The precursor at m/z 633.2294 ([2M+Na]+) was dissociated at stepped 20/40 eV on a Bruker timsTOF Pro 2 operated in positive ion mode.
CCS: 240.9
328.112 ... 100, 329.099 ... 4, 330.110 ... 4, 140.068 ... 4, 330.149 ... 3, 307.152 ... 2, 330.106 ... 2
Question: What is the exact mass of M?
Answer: 305.1198
Question: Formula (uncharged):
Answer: C15H19N3O2S
Question: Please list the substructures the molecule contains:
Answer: amide; thiophene; pyrazole
Question: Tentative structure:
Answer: Cc1ccc(CN(C)C(=O)c2c[nH]nc2C2CCOC2)s1
